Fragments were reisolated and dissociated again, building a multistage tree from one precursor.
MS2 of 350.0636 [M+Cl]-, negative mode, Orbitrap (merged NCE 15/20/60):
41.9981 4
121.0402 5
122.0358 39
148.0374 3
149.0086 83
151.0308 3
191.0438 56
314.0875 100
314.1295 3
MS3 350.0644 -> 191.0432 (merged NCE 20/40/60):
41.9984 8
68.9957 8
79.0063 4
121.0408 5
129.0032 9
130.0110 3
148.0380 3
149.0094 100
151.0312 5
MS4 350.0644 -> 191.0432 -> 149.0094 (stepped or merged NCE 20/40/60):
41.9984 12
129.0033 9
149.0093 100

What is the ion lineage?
C12H12ClF3N5O2- -(C5H6ClN3O)-> C7H6F3N2O- -(C2H4N)-> C5H2F3NO-
FORMULA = C12H12F3N5O2
SMILES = Cc1cc(NC(=O)C(C)n2nc(C(F)(F)F)ccc2=O)n[nH]1
